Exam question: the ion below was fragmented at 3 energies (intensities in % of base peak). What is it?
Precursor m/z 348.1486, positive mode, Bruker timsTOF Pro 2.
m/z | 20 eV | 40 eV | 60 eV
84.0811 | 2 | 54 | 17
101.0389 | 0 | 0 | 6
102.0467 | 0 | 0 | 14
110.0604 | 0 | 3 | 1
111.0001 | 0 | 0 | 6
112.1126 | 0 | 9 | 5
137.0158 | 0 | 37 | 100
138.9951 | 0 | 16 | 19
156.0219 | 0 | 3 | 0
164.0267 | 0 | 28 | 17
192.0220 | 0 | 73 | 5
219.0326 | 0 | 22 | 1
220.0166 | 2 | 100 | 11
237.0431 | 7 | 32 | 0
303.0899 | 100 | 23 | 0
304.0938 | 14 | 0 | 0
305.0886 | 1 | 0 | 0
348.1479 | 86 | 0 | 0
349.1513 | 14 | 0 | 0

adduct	[M+H]+
fragments	303.0899 C16H16ClN2O2+; 237.0431 C11H10ClN2O2+; 220.0166 C11H7ClNO2+; 219.0326 C11H8ClN2O+; 192.0220 C10H7ClNO+; 164.0267 C9H7ClN+; 84.0811 C5H10N+
formula	C18H22ClN3O2
smiles	CN(C)C1CCCC1NC(=O)Cc1coc(-c2ccc(Cl)cc2)n1
